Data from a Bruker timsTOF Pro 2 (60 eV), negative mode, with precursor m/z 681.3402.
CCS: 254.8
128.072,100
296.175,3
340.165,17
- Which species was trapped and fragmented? [2M-H]-
- Molecular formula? C19H23N3O3
- Major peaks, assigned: 340.165 C19H22N3O3-, 128.072 C6H10NO2-
- Which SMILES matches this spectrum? Cc1nn(-c2ccccc2)c(C)c1CC(=O)N1CCC(C)(C(=O)O)C1
